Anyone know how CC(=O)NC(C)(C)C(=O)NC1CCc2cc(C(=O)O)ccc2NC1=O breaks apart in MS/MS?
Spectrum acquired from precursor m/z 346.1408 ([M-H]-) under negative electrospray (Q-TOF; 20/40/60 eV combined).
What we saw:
INTENSE [above 30% of base peak]: 218.046, 346.140
MODERATE [5-30%]: 130.065, 174.056, 175.087, 219.077, 260.141, 287.104, 302.151
FAINT [below 5%]: 101.071, 106.066, 124.041, 128.049, 141.066, 243.113
CCS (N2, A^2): 183.2
